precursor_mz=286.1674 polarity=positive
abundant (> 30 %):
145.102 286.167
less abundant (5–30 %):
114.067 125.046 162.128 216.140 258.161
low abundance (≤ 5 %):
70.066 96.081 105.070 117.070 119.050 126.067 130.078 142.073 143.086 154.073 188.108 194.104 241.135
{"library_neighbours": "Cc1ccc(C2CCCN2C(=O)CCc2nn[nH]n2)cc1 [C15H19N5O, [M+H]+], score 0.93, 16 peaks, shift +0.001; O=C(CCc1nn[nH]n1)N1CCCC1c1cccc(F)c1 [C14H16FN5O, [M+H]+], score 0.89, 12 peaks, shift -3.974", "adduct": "[M+H]+", "candidate_formulas": "C13H24N3O2P (-1.7 ppm), C14H24ClN3O (-2.3 ppm), C15H19N5O (+4.1 ppm), C11H25ClFN3O2 (-6.3 ppm), C12H23N5OS (-7.7 ppm); 14 CHNOPSFCl formulas within 10 ppm", "formula": "C15H19N5O", "diagnostic_ions": "70.066 = pyrrolinium (proline/pyrrolidine immonium)", "groups": "amide, benzene ring, pyrrolidine", "smiles": "Cc1ccccc1C1CCCN1C(=O)CCc1nn[nH]n1", "instrument": "Bruker timsTOF Pro 2", "collision_energy": "20 eV"}
